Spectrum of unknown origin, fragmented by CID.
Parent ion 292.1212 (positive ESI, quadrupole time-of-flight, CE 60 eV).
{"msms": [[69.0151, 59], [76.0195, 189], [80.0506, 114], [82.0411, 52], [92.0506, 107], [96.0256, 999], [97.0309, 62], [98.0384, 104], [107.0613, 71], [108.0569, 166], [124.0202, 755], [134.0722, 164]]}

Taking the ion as [M+H]+, the neutral mass is 292.1212 - 1.0073 = 291.1139 Da.
Within 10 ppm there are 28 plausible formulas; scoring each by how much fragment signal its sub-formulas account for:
C10H15F2N5O3 -1.3 ppm, 100%
C13H14FN5O2 +2.6 ppm, 100%
C8H15ClFN9 +5.6 ppm, 100%
Explained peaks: C13H14FN5O2 ties C10H15F2N5O3. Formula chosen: C13H14FN5O2 (+2.6 ppm, RDBE 9).
Assign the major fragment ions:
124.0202 C6H3FNO+, loss of C7H12N4O
98.0384 C5H5FN+, loss of C8H10N4O2
96.0256 C5H3FN+, loss of C8H12N4O2
Bond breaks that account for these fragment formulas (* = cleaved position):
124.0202 *C(=O)c1ccncc1F
98.0384 *c1ccncc1F
96.0256 *c1ccncc1F
Solution: 3-fluoro-N-{[(2R,5S)-5-(1H-1,2,4-triazol-5-yl)oxolan-2-yl]methyl}pyridine-4-carboxamide (C13H14FN5O2), SMILES O=C(NCC1CCC(c2ncn[nH]2)O1)c1ccncc1F.
